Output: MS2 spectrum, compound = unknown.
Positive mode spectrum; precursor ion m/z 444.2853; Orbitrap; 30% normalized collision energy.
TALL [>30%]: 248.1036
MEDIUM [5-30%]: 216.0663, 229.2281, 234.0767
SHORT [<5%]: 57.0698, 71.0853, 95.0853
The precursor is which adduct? [M+H]+. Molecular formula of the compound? C25H37N3O4. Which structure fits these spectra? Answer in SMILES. CCCCCCCCCCCCC(=O)NNC(=O)c1c(O)c2ccccc2n(CC)c1=O.
